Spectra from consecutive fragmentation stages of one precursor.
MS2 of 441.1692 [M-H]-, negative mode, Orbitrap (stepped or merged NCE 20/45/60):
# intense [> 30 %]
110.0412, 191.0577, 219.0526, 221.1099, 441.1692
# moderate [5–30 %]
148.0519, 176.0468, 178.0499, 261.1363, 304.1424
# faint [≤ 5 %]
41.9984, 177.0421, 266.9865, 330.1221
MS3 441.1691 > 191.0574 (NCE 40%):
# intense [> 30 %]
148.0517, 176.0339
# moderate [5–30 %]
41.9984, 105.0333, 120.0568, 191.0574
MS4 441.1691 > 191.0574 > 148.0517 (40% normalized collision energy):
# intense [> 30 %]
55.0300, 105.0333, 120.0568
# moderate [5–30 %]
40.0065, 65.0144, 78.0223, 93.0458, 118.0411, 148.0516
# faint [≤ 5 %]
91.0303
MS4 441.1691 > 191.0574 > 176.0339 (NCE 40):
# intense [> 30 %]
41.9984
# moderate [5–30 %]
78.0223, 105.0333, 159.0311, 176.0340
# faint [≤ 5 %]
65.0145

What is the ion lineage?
C21H22FN6O4- -(C13H15FN2O2)-> C8H7N4O2- -(CHNO)-> C7H6N3O-
C21H22FN6O4- -(C13H15FN2O2)-> C8H7N4O2- -(CH3)-> C7H4N4O2-
Neutral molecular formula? C21H23FN6O4
Annotation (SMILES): Cn1c(=O)[nH]c(=O)c2[nH]c(CCC(=O)N3CCC(C(=O)Nc4cccc(F)c4)CC3)nc21
